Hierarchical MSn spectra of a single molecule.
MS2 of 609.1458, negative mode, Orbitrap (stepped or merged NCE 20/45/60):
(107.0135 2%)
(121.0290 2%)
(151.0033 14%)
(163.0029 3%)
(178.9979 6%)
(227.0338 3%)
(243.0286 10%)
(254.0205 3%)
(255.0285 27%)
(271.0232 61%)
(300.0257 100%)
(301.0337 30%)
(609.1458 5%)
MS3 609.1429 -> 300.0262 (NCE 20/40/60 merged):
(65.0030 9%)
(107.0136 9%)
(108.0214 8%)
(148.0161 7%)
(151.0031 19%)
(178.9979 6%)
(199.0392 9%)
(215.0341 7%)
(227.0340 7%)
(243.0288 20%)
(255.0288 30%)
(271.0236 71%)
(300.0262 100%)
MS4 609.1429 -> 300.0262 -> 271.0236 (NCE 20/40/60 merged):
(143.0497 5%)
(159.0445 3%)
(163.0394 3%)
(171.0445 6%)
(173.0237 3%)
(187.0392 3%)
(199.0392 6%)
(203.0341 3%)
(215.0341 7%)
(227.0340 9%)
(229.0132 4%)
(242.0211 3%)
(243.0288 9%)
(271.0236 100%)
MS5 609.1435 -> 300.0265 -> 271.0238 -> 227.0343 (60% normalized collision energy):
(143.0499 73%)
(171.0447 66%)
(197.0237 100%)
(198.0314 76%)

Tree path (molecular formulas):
C27H29O16- -(C12H21O9)-> C15H8O7- -(CHO)-> C14H7O6- -(CO2)-> C13H7O4-
In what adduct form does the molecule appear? [M-H]-
What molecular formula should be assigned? C27H30O16
NP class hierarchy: Shikimates and Phenylpropanoids / Flavonoids / Flavonols
Connectivity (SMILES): CC1OC(OCC2OC(Oc3c(-c4ccc(O)c(O)c4)oc4cc(O)cc(O)c4c3=O)C(O)C(O)C2O)C(O)C(O)C1O
Which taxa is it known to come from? Hypericum perforatum, Styphnolobium japonicum, Vitis vinifera and others
